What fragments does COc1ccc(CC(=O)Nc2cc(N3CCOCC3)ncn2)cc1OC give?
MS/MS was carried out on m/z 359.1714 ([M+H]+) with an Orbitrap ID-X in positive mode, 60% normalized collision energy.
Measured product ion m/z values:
110.071 (26, C5H8N3+), 137.070 (33), 137.082 (32, C6H9N4+), 151.075 (510, C9H11O2+), 181.108 (999, C8H13N4O+), 207.087 (59, C9H11N4O2+)
